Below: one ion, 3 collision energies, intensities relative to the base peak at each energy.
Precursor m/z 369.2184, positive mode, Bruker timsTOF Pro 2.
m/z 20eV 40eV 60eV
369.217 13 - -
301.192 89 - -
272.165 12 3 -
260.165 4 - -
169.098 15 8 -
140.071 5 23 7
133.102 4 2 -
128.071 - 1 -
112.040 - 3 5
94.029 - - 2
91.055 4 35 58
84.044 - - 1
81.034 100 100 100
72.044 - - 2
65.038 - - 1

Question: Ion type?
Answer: [M+H]+
Question: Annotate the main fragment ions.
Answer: 301.192 C18H25N2O2+; 272.165 C17H22NO2+; 169.098 C8H13N2O2+; 140.071 C7H10NO2+; 91.055 C7H7+; 81.034 C5H5O+
Question: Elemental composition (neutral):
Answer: C22H28N2O3
Question: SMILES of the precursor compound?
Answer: CCC(Cc1ccccc1)N(CC)C(=O)C1CC(=O)N(Cc2ccco2)C1
